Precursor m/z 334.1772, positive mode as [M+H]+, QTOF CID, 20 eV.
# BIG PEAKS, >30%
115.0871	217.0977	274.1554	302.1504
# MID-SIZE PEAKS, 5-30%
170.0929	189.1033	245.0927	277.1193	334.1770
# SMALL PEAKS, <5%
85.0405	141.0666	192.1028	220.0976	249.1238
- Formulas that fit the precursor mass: C17H23N3O4 (+3.2 ppm), C15H20FN7O (-4.2 ppm), C17H26ClF2NO (+8.5 ppm); 33 CHNOPSFCl formulas within 10 ppm
- Top-ranked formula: C17H23N3O4
- Propose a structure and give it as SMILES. CCN1CN(C(=O)NCC(C)(C(=O)OC)c2ccccc2)CC1=O
- Identify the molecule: methyl 3-[(3-ethyl-4-oxoimidazolidine-1-carbonyl)amino]-2-methyl-2-phenylpropanoate
